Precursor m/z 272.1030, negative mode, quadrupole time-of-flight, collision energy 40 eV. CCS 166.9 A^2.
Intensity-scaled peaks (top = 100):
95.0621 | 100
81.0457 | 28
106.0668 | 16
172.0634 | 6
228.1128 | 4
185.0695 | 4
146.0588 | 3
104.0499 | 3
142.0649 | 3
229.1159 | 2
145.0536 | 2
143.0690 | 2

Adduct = [M-H]-
Formula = C14H15N3O3
Smiles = n1c(C)cc(C(=O)Nc2ccc(C)cc2C(=O)O)n1C
